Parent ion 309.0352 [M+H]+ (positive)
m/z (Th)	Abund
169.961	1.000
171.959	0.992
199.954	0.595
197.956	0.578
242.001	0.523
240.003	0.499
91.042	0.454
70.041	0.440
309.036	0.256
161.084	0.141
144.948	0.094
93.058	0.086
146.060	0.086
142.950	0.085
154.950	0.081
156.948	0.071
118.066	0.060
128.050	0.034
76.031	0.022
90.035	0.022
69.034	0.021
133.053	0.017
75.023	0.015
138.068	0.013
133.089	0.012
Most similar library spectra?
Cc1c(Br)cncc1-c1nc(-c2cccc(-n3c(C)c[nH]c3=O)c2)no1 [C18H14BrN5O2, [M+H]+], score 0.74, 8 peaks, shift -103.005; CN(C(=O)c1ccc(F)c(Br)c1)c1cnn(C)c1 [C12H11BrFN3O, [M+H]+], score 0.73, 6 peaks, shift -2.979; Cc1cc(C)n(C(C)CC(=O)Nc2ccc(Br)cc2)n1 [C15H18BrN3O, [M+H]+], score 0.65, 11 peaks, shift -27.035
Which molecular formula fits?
C12H13BrN4O
Double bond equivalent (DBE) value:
8
Identify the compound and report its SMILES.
CC(CC(=O)Nc1ccc(Br)cc1)n1cncn1
Which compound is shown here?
N-(4-bromophenyl)-3-(1H-1,2,4-triazol-1-yl)butanamide
Instrument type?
Bruker timsTOF Pro 2
Which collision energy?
20/40/60 eV combined
CCS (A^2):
169.6
